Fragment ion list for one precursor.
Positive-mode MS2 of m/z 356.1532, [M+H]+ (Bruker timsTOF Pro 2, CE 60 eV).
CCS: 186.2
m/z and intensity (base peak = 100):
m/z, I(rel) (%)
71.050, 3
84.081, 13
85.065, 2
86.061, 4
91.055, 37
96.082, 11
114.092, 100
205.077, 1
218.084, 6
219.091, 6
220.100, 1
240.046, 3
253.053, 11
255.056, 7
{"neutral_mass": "355.1451", "precursor_ion": "C20H23ClN3O+", "formula": "C20H22ClN3O", "rdbe": "11", "smiles": "OC1CCCN(Cc2nc3cc(Cl)ccc3n2Cc2ccccc2)C1", "name": "1-[(1-benzyl-5-chloro-1H-1,3-benzodiazol-2-yl)methyl]piperidin-3-ol"}
